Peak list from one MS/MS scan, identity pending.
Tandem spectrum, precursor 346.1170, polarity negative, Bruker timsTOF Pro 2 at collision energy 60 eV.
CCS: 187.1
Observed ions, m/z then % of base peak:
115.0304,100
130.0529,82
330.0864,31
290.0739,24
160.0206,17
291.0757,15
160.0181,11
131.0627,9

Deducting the [M-H]- adduct from the precursor gives 346.1170 + 1.0073 = 347.1243 Da.
71 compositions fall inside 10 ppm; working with C18H16F3N3O (-0.8 ppm; RDBE 11).
Explained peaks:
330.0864 C17H11F3N3O-, loss of CH4
290.0739 C17H9FN3O-, loss of CH6F2
160.0206 C9H3FNO-, loss of C9H12F2N2
130.0529 C8H6N2-, loss of C10H9F3NO
Conclusion: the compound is Cc1ccc(NC(=O)c2ccc3c(c2)nc(C)n3C)cc1C(F)(F)F, formula C18H16F3N3O.
